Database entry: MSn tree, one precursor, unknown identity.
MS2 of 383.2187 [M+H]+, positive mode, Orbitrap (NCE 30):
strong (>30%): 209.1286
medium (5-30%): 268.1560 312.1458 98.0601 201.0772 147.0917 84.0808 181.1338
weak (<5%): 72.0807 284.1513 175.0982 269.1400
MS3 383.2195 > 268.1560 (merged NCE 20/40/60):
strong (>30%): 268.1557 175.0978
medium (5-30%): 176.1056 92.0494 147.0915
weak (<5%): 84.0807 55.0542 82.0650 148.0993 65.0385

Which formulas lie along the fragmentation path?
C20H27N6O2+ -(C5H9NO2)-> C15H18N5+
Q: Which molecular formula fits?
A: C20H26N6O2
Q: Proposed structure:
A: C1CCN(C(=O)N2CCCC2)CC1C(=O)Nc1cnn(Cc2ccncc2)c1
